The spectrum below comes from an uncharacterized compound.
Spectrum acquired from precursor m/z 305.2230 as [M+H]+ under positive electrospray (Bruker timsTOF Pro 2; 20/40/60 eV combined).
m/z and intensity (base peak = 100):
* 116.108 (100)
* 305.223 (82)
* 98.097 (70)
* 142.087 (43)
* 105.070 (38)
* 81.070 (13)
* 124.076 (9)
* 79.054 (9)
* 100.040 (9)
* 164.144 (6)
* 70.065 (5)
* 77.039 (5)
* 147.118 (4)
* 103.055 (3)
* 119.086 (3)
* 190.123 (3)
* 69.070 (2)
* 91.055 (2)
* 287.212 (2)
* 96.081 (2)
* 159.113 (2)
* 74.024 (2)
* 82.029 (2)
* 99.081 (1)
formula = C18H28N2O2
groups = alcohol; urea; benzene ring; piperidine
smiles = C1C(O)CCN(C(=O)NCC(C)(C)c2cccc(C)c2)C1C
